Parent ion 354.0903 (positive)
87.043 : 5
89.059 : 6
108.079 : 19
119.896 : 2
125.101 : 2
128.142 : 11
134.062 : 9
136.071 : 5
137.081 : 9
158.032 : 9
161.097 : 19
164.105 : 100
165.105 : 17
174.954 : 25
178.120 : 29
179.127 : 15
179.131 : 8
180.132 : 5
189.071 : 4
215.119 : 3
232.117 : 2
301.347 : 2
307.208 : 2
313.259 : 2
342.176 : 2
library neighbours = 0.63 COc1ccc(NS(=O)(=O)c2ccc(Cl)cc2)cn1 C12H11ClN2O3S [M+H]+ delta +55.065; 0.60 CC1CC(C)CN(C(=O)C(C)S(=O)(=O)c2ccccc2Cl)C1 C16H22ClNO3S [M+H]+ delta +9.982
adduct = [M+Na]+
candidate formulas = C15H22ClNO3S (+0.6 ppm), C13H15F6NO2 (+1.2 ppm), C8H13F4N7O3 (-1.6 ppm); 67 CHNOPSFCl formulas within 10 ppm
formula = C15H22ClNO3S
smiles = CC(C)C(C)NC(=O)C(C)(C)S(=O)(=O)c1ccc(Cl)cc1
instrument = Bruker timsTOF Pro 2
collision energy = 40 eV
ccs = 265.3
